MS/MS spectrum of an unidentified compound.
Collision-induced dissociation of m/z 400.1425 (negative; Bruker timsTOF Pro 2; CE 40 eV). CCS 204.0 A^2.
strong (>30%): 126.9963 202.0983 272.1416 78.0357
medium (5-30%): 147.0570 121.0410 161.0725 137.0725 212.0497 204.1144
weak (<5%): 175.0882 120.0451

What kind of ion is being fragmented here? [M-H]-
Neutral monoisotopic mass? 401.1506
What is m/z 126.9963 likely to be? C6H4ClO-
Assigned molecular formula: C21H24ClN3O3
Double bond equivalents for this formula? 11
Connectivity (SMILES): CC(C)(Oc1ccc(Cl)cc1)C(=O)N1CCC(NC(=O)c2ccncc2)CC1
